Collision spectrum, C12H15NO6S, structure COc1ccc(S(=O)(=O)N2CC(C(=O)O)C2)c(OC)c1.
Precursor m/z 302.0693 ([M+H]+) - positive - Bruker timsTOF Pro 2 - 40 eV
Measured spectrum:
# strong (>30%)
122.0369 [C7H6O2+], 125.0603 [C7H9O2+], 153.0554, 77.0392 [C6H5+], 107.0497 [C7H7O+]
# medium (5-30%)
92.0261 [C6H4O+], 110.0365, 93.0341 [C6H5O+], 94.0419 [C6H6O+], 109.0652 [C7H9O+], 107.0130, 79.0549 [C6H7+], 201.0215 [C8H9O4S+]
# weak (<5%)
105.0350 [C7H5O+], 79.0187
